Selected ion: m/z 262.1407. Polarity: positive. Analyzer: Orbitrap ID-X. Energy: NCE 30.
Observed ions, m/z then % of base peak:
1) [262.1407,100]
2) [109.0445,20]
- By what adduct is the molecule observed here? [M+Na]+
- Molecular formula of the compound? C13H21NO3
- What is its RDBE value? 4
